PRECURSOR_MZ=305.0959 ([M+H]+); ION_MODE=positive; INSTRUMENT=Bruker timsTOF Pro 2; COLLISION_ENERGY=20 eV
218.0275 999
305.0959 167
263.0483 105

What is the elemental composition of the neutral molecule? C15H16N2O3S. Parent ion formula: C15H17N2O3S+. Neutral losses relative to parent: C3H6 (propene) to 263.0483. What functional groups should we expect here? amide, aniline nitrogen, sulfonamide, benzene ring. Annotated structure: CC(C)NC(=O)CN1c2cccc3cccc(c23)S1(=O)=O.
